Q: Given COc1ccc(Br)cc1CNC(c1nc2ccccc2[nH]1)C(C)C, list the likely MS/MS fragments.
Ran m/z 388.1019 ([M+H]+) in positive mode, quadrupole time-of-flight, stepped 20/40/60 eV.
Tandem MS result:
m/z | intensidade | atribuição
--- | --- | ---
119.0612 | 93 | C7H7N2+
168.9657 | 50 | C7H6Br+
173.1083 | 100 | C11H13N2+
198.9759 | 89 | C8H8BrO+
270.0493 | 79 | C12H17BrNO+
CCS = 181.1
